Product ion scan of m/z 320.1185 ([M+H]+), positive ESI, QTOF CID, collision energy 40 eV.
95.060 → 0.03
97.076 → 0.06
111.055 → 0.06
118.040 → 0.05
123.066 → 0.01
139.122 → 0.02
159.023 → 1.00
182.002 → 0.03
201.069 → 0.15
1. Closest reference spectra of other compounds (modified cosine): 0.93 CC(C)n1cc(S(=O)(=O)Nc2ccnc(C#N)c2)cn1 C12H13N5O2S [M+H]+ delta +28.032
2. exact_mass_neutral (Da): 319.1103
3. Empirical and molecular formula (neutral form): C14H17N5O2S
4. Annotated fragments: 201.069 C8H13N2O2S+; 118.040 C6H4N3+; 97.076 C5H9N2+
5. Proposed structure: N(c1ccnc(C#N)c1)S(=O)(=O)c1c(C)nn(C(C)C)c1C
